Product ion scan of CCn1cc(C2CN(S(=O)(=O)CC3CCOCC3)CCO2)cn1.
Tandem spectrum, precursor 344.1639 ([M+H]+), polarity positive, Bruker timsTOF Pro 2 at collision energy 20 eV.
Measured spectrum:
strong, above 30% of base peak:
181.122, 344.165 [C15H26N3O4S+]
medium, 5-30%:
97.077 [C5H9N2+], 163.043 [C6H11O3S+]
weak, below 5%:
99.081 [C6H11O+], 150.103 [C8H12N3+], 280.203
